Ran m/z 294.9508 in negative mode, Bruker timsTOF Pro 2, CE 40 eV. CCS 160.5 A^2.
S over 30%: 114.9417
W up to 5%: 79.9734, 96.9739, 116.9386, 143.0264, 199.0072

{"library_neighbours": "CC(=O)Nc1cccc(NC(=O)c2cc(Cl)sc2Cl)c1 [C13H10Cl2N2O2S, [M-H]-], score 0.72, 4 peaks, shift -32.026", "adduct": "[M-H]-", "candidate_formulas": "C7H9Cl2F2O4P (-0.9 ppm), C12H6Cl2N2OS (+1.0 ppm), C10H2ClFN4O2S (+3.3 ppm), C13H4ClF2O2P (-8.4 ppm), C8H6FO7PS (+8.4 ppm); 52 CHNOPSFCl formulas within 10 ppm", "formula": "C12H6Cl2N2OS", "fragments": "114.9417 C4ClS-", "rdbe": "10", "smiles": "N#Cc1cccc(NC(=O)c2cc(Cl)sc2Cl)c1", "name": "2,5-dichloro-N-(3-cyanophenyl)thiophene-3-carboxamide"}
